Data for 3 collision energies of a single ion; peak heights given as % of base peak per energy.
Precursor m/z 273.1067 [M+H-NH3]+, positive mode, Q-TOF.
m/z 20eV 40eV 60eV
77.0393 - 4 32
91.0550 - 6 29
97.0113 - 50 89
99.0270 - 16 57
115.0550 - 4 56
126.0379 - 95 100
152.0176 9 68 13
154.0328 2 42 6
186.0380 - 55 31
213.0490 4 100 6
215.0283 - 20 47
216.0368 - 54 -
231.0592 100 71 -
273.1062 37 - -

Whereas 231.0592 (C12H11N2OS+) is the most intense fragment under gentle conditions, 126.0379 (C6H8NS+) prevails under harsh ones.
fragments	231.0592 C12H11N2OS+; 216.0368 C11H8N2OS+; 215.0283 C11H7N2OS+; 213.0490 C12H9N2S+; 154.0328 C7H8NOS+; 152.0176 C7H6NOS+; 126.0379 C6H8NS+; 97.0113 C5H5S+
formula	C15H19N3OS
smiles	Cc1cc(CN)cc(NC(=O)c2ncsc2C(C)C)c1
name	N-[3-(aminomethyl)-5-methylphenyl]-5-(propan-2-yl)-1,3-thiazole-4-carboxamide
